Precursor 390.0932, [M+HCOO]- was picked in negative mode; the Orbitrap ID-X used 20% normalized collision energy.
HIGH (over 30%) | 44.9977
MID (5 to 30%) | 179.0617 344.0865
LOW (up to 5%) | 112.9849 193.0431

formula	C17H16FN3O2S
smiles	o1cccc1-c1nc(C)c(CNC(=O)NCc2ccc(F)cc2)s1
